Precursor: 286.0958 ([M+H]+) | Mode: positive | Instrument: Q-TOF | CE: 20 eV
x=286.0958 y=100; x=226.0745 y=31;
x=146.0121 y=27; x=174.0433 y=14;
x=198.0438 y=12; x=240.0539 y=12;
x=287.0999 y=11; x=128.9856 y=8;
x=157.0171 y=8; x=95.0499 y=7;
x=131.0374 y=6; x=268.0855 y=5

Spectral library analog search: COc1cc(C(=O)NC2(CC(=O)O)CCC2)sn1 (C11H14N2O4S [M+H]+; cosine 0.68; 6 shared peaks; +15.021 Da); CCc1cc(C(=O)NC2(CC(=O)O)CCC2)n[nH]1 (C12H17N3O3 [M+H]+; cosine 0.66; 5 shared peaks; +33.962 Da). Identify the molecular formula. C12H16ClN3O3. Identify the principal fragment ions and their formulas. 240.0539 C10H11ClN3O2+, 226.0745 C10H13ClN3O+, 198.0438 C8H9ClN3O+, 174.0433 C6H9ClN3O+, 146.0121 C4H5ClN3O+. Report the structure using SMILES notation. O=C(NC1(CC(=O)O)CCC1)c1c(Cl)cnn1CC.
